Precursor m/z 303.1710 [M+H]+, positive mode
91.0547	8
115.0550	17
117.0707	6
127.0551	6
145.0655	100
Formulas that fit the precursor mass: C9H24ClFN6O2 (+1.3 ppm), C17H22N2O3 (+2.3 ppm), C15H24F2N2S (+3.0 ppm), C16H27ClO3 (-3.8 ppm), C12H20F2N6O (-9.7 ppm); 21 CHNOPSFCl formulas within 10 ppm
Best-fit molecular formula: C17H22N2O3
Rings/DBs: 8
Output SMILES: Cc1c(CNC(=O)NC2CC(CCO)C2)oc2ccccc12
Which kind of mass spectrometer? Bruker timsTOF Pro 2
Energy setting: 20/40/60 eV combined
CCS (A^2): 175.9
